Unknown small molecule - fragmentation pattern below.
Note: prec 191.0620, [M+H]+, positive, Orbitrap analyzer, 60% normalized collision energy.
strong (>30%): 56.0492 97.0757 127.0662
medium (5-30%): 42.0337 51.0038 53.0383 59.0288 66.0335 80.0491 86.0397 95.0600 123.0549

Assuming [M+H]+, subtracting the adduct gives 191.0620 - 1.0073 = 190.0547 Da for the neutral.
3 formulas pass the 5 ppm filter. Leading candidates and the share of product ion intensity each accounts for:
C12H11Cl -1.1 ppm, 2%
C10H7FN2O +2.5 ppm, 71%
C7H8F2N2O2 -3.5 ppm, 100%
Checked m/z 97.0757 again - fits C5H9N2+ under C7H8F2N2O2, nothing fits under C10H7FN2O.
Fragment-based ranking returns C7H8F2N2O2; error = -3.5 ppm, RDBE = 4.
Identify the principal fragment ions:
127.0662 C6H8FN2+, loss of CHFO2
123.0549 C6H7N2O+, loss of CH2F2O
97.0757 C5H9N2+, loss of C2F2O2
95.0600 C5H7N2+, loss of C2H2F2O2
80.0491 C5H6N+, loss of C2H3F2NO2
Fragment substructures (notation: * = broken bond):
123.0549 *C(=O)c1c(C)nn(C)c1*
97.0757 *c1c(C)nn(C)c1*
95.0600 *c1c(C)nn(C)c1*
Identified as Cc1nn(C)c(C(F)F)c1C(=O)O (molecular formula C7H8F2N2O2).
